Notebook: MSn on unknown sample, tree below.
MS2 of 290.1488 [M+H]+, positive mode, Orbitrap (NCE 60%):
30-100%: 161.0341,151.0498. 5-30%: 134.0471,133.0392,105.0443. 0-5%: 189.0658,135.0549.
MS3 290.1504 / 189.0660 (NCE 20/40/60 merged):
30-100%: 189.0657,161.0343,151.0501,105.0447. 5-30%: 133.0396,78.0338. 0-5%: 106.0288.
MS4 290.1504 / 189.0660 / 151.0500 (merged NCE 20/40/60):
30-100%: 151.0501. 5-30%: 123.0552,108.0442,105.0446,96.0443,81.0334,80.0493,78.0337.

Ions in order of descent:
C15H20N3O3+, minus C5H11NO gives C10H9N2O2+, minus C3H2 gives C7H7N2O2+
formula	C15H19N3O3
smiles	CCOc1nc2ccc(C(=O)NCC3CCCO3)cc2[nH]1
name	2-ethoxy-N-[(oxolan-2-yl)methyl]-1H-1,3-benzodiazole-5-carboxamide
